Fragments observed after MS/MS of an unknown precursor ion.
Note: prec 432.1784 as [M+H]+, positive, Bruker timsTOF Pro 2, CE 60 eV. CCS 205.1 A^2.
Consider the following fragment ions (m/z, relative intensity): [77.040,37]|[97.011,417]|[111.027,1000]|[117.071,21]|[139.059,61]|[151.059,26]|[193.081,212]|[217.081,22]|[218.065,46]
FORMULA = C22H29N3O2S2
GROUPS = amide; alcohol; secondary amine; nitrile; thiophene
SMILES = c1ccc(C(NCCC(=O)Nc2sc3c(c2C#N)CCCCC3)C(C)(C)CO)s1
